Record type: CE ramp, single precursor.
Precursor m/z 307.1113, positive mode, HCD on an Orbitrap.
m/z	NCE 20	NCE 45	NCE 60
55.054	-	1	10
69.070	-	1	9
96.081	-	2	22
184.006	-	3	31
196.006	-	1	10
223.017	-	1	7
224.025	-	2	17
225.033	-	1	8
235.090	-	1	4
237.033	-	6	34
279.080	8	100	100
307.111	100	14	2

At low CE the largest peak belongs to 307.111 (C15H19N2O3S+); by high CE, 279.080 (C13H15N2O3S+) is largest.
1. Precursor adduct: [M+H]+
2. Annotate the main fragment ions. 279.080 C13H15N2O3S+; 237.033 C10H9N2O3S+; 224.025 C9H8N2O3S+; 55.054 C4H7+
3. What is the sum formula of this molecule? C15H18N2O3S
4. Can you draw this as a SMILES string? CCOC(=O)c1sc2nc3n(c(=O)c2c1C)CCCCC3
